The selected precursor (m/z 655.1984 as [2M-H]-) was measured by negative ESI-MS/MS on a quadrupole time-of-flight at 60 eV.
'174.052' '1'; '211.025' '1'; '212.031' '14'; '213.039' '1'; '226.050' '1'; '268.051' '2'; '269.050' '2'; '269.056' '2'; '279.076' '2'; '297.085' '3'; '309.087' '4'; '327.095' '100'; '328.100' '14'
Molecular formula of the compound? C15H15F3N2O3
